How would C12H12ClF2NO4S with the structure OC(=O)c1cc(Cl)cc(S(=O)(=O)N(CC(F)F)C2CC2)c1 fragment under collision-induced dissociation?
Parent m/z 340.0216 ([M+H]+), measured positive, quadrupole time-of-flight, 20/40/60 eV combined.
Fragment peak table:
m/z          I(rel)       ion
120.062      100          C5H8F2N+
106.048      3            C4H6F2N+
99.000       5
80.049       3            C5H6N+
73.044       2
70.065       45           C4H8N+
